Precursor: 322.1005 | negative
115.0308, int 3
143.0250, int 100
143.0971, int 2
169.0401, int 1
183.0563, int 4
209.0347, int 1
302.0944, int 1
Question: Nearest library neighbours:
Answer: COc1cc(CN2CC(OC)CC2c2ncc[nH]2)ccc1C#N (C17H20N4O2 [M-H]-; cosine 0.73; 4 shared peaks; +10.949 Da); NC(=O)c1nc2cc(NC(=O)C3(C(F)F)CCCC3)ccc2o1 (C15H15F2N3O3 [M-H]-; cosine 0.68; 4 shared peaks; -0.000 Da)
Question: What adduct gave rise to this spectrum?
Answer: [M-H]-
Question: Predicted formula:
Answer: C18H14FN3O2
Question: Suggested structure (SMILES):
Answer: N#Cc1ccc(F)c(NC(=O)C2CC(=O)N(c3ccccc3)C2)c1
Question: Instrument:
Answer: Bruker timsTOF Pro 2
Question: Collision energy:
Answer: 40 eV
Question: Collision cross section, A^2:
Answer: 179.0
